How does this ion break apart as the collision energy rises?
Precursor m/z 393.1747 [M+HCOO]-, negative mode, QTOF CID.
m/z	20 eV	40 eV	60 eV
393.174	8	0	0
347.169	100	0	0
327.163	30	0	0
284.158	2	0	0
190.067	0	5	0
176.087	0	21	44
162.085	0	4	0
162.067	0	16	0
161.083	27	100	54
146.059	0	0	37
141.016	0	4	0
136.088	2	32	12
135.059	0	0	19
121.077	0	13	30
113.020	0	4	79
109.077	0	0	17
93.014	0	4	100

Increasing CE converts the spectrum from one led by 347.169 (C18H21F2N4O-) to one led by 93.014 (C6H2F-).
Q: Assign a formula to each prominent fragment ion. 347.169 C18H21F2N4O-; 327.163 C18H20FN4O-; 176.087 C11H11FN-; 162.067 C8H8N3O-; 161.083 C8H9N4-; 136.088 C7H10N3-; 121.077 C7H9N2-; 113.020 C6H3F2-. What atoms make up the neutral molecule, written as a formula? C18H22F2N4O. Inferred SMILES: Cc1cc(CNC(=O)NC(c2ccc(F)cc2F)C(C)C)nc(C)n1.
